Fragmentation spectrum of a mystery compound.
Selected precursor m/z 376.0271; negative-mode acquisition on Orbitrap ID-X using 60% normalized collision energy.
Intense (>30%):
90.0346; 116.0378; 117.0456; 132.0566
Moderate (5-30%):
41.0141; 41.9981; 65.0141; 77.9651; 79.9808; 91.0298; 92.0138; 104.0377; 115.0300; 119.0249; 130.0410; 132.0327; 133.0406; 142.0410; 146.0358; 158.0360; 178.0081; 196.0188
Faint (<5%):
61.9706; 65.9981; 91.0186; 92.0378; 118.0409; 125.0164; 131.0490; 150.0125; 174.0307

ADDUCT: [M-H]-
FORMULA: C15H12ClN5O3S
SMILES: Clc1ccc(CC(=O)NS(=O)(=O)c2cccc(-n3cnnn3)c2)cc1
